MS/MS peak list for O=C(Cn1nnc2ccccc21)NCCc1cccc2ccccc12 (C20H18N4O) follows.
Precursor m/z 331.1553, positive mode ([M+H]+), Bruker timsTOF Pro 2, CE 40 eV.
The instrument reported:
141.0703:34[C11H9+] 152.0623:13[C12H8+] 153.0703:51[C12H9+] 154.0779:48[C12H10+] 155.0858:100[C12H11+] 165.0698:10 167.0857:75 170.0968:59[C12H12N+]
CCS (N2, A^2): 171.9
